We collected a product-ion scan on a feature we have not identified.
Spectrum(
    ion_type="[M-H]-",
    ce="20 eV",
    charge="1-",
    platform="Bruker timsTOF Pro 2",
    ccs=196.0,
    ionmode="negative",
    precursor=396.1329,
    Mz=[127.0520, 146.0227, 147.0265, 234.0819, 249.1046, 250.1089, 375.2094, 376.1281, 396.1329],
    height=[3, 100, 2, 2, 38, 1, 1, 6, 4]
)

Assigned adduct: [M-H]-. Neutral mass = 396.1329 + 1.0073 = 397.1402 Da.
Mass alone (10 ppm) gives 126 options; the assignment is C19H19F4N3O2, error -2.9 ppm, RDBE 10.
Key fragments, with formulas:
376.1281 C19H17F3N3O2-, loss of hydrogen fluoride (FH)
249.1046 C13H14FN2O2-, loss of C6H4F3N
146.0227 C6H3F3N-, loss of C13H15FN2O2
We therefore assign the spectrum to CN(CC(=O)NCCc1ccc(F)cc1)CC(=O)Nc1ccc(F)c(F)c1F, a compound of formula C19H19F4N3O2.
